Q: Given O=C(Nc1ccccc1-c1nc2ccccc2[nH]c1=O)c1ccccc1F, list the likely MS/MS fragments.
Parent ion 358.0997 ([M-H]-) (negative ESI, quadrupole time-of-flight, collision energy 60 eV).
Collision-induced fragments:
218.0726 / 100
75.0240 / 74
95.0303 / 42
217.0626 / 4
133.0419 / 4
234.0625 / 4
132.0324 / 2
Ion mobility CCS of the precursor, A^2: 184.6
